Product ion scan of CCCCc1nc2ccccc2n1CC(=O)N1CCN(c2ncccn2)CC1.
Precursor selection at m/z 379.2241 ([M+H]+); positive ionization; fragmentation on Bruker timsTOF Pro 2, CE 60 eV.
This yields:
96.0557 344 C4H6N3+
108.0559 363 C5H6N3+
122.0717 588 C6H8N3+
131.0609 752 C8H7N2+
132.0685 747 C8H8N2+
136.0871 279 C7H10N3+
145.0763 598 C9H9N2+
148.0872 999 C8H10N3+
159.0917 273 C10H11N2+
173.1074 380 C11H13N2+
187.1238 359 C12H15N2+
Ion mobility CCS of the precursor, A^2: 199.7
